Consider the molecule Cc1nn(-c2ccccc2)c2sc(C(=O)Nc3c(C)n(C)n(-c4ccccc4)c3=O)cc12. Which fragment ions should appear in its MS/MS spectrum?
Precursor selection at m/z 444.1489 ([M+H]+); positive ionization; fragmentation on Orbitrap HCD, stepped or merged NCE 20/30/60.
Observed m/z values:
abundant (above 30% of base peak): m/z 128.0494,241.0431 [C13H9N2OS+]
less abundant (5-30%): m/z 169.0762 [C11H9N2+],172.0217,213.0482 [C12H9N2S+],426.1383 [C24H20N5OS+],444.1484 [C24H22N5O2S+]
low abundance (below 5%): m/z 110.0058,186.0373,227.0639,230.0928 [C12H12N3O2+]
